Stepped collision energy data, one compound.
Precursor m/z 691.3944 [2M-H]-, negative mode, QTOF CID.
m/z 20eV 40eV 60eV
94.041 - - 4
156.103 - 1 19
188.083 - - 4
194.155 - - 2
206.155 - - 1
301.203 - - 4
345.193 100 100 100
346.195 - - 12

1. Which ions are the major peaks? 345.193 C18H25N4O3-, 156.103 C8H14NO2-
2. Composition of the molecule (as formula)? C18H26N4O3
3. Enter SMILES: O=C(O)CCC1CCCN(C(=O)C2CCN(c3cnccn3)CC2)C1
4. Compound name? 3-{1-[1-(pyrazin-2-yl)piperidine-4-carbonyl]piperidin-3-yl}propanoic acid
